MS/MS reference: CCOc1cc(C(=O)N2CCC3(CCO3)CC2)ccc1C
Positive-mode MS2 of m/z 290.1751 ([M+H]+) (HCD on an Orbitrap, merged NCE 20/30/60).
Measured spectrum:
79.054|13 C6H7+;81.070|4 C6H9+;91.054|17 C7H7+;95.049|4 C6H7O+;
105.070|5 C8H9+;106.042|2 C7H6O+;107.049|3 C7H7O+;109.065|4 C7H9O+;
110.097|7 C7H12N+;115.055|3 C9H7+;125.060|4 C7H9O2+;135.045|15 C8H7O2+;
153.092|10;163.076|100 C10H11O2+;260.165|2 C16H22NO2+;290.176|36 C17H24NO3+
